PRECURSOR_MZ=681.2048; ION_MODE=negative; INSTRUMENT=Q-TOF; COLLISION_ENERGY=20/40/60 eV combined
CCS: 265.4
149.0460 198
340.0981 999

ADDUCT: [2M-H]-
FORMULA: C15H15N7OS
